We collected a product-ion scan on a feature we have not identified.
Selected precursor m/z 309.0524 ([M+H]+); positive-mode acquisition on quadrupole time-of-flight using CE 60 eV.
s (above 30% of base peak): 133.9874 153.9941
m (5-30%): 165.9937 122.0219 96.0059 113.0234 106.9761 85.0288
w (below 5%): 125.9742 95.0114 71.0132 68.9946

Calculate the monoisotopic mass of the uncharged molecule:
308.0442
What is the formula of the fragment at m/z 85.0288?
C4H5O2+
What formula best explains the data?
C11H11F3N2O3S
What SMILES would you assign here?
CN(Cc1nc(C(F)(F)F)cs1)C(=O)C1CC1C(=O)O
